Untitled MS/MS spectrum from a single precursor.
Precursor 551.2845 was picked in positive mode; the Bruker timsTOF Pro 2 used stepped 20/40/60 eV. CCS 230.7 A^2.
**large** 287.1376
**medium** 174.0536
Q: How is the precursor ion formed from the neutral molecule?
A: [2M+Na]+
Q: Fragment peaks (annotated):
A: 287.1376 C14H20N2NaO3+
Q: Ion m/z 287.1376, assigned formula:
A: C14H20N2NaO3+
Q: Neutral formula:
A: C14H20N2O3
Q: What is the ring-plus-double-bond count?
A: 6
Q: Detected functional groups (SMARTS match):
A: amide; alcohol; methoxy; pyridine; pyrrolidine
Q: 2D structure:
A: CCc1ccnc(C(=O)N2CC(OC)CC2CO)c1
